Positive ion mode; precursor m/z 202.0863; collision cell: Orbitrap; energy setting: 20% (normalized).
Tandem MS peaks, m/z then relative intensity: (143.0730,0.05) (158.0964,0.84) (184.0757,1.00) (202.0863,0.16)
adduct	[M+H]+
candidate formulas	C12H11NO2 (+0.2 ppm), C4H13ClFN5O (-1.2 ppm), C5H11N7S (-3.2 ppm), C7H14F3NS (-4.4 ppm), C7H12ClN5 (+4.5 ppm)
formula	C12H11NO2
neutral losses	H2O (water) to 184.0757, CO2 (carbon dioxide) to 158.0964
smiles	Cn1ccc(C(=O)O)c1-c1ccccc1
